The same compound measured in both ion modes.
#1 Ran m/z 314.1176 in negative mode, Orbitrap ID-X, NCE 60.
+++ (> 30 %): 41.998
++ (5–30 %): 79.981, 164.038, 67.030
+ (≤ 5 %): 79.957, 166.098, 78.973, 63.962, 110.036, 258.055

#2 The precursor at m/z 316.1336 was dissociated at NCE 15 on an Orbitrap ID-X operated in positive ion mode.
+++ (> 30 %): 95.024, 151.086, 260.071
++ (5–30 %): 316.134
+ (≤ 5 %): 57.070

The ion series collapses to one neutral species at 315.1249 from 314.1176 as [M-H]-; 315.1263 from 316.1336 as [M+H]+.
1. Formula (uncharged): C13H21N3O4S
2. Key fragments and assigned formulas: from the [M-H]- precursor, 164.038 C5H10NO3S-; 79.981 H2NO2S-; 79.957 O3S-; 67.030 C3H3N2-; 41.998 CNO-
3. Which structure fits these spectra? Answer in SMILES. n1(C(C)(C)C)cc(C(=O)NS(=O)(=O)C2CCCOC2)cn1
4. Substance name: 1-tert-butyl-N-(oxane-3-sulfonyl)-1H-pyrazole-4-carboxamide
